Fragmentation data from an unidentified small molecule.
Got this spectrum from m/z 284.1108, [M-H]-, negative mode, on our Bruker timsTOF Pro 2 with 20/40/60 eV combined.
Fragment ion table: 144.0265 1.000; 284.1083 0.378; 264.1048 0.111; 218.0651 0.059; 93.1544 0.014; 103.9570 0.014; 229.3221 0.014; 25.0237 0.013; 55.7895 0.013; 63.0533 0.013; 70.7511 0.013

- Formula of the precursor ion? C14H16F2NO3-
- For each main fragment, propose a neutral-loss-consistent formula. 264.1048 C14H15FNO3-
- From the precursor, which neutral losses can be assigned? FH (hydrogen fluoride) to 264.1048
- Give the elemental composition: C14H17F2NO3
- Structure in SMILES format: Oc1ccc(CN2CCOC3(CCOC3)C2)c(F)c1F
- Identity: 4-({2,6-dioxa-9-azaspiro[4.5]decan-9-yl}methyl)-2,3-difluorophenol
